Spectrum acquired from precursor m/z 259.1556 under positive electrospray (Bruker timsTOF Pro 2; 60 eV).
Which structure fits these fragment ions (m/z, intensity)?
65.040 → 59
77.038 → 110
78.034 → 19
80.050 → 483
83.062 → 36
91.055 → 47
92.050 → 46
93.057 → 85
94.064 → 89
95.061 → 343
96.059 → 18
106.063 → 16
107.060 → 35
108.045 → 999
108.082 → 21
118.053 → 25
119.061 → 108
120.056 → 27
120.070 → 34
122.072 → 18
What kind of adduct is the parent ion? [M+H]+
What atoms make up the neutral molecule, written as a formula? C14H18N4O
What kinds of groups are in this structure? amide, pyrrolidine, pyrazole
Molecular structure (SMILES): Cn1cc(C2CCCN2C(=O)c2cccn2C)cn1
